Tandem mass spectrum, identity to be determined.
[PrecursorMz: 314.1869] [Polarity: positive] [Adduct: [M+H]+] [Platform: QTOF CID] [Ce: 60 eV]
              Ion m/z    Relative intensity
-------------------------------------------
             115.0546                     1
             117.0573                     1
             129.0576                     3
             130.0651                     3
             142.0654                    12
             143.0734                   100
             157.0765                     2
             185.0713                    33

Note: [M+H]+ assumed; M = 314.1869 - 1.0073 = 313.1796 Da.
Mass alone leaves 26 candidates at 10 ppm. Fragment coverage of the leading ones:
C11H23N9S -0.3 ppm, 70%
C9H25FN7O2P +1.6 ppm, 96%
C18H23N3O2 +1.9 ppm, 100%
C13H21F2N7 -9.7 ppm, 70%
C16H22F3N3 +9.7 ppm, 70%
C18H23N3O2 was retained as the molecular formula: +1.9 ppm, RDBE 9, best fragment agreement.
Key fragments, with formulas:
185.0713 C11H9N2O+, loss of C7H15NO
143.0734 C10H9N+, loss of C8H15N2O2
142.0654 C10H8N+, loss of C8H16N2O2
129.0576 C9H7N+, loss of C9H17N2O2
Likely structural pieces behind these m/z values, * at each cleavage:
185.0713 *C(=O)NCc1ccc2ncccc2c1
143.0734 *Cc1ccc2ncccc2c1
142.0654 *Cc1ccc2ncccc2c1
129.0576 *c1ccc2ncccc2c1
It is 2-propyl-N-[(quinolin-6-yl)methyl]morpholine-4-carboxamide, C18H23N3O2; SMILES string CCCC1CN(C(=O)NCc2ccc3ncccc3c2)CCO1.
